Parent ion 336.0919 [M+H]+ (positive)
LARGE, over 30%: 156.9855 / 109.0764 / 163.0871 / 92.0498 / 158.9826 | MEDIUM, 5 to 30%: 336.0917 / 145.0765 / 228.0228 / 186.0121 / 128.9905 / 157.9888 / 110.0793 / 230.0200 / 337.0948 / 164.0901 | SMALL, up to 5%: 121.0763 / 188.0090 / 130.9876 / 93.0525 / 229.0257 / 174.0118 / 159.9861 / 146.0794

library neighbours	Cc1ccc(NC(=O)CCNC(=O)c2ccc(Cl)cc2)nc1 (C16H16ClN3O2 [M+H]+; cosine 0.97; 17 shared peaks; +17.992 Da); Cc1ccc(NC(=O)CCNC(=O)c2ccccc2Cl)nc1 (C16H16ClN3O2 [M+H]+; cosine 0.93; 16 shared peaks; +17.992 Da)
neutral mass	335.0837
formula	C16H15ClFN3O2
rdbe	10
smiles	c1cc(C(=O)NCCC(=O)Nc2ccc(C)cn2)c(F)cc1Cl
instrument	Bruker timsTOF Pro 2
collision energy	20/40/60 eV combined
ccs	178.1
